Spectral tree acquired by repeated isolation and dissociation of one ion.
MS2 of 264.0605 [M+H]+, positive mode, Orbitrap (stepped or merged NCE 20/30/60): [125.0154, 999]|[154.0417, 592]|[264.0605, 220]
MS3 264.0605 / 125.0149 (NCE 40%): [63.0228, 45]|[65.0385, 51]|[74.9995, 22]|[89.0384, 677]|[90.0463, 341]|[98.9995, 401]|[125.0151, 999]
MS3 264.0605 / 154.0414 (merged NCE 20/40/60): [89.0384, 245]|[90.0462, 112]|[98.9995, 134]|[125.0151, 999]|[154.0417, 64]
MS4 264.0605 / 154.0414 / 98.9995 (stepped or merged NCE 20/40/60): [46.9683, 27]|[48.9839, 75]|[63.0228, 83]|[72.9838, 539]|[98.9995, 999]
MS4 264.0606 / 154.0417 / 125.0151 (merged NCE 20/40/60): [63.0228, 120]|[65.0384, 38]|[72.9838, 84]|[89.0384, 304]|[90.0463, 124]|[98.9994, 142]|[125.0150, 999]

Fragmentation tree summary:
C14H15ClNS+, minus C7H9NS gives C7H6Cl+
C14H15ClNS+, minus C6H6S gives C8H9ClN+, minus C3H5N gives C5H4Cl+
C14H15ClNS+, minus C6H6S gives C8H9ClN+, minus CH3N gives C7H6Cl+
Formula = C14H14ClNS
Smiles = Clc1ccccc1CN1CCc2sccc2C1
Name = ticlopidine
